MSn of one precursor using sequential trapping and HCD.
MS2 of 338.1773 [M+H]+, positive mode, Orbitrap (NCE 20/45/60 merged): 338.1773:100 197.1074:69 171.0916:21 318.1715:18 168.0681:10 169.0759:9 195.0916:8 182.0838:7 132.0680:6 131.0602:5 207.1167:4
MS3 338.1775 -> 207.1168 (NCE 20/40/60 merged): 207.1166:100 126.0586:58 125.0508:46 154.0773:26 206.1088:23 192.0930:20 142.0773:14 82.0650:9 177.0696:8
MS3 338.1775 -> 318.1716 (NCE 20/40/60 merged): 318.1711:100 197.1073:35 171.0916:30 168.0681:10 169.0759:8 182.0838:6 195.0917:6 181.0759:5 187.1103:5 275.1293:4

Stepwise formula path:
C19H21FN5+ -(FH)-> C19H20N5+
{"formula": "C19H20FN5", "smiles": "CCc1ncnc(N2CCC(c3ccc4cccnc4n3)CC2)c1F"}
